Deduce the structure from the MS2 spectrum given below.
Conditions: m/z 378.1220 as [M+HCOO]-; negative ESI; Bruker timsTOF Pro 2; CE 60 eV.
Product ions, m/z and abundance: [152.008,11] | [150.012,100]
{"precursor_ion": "C18H21ClN3O4-", "fragments": "150.012 C8H5ClN-", "formula": "C17H20ClN3O2", "smiles": "NC(=O)C1CCCCN1C(=O)CCn1ccc2cc(Cl)ccc21"}
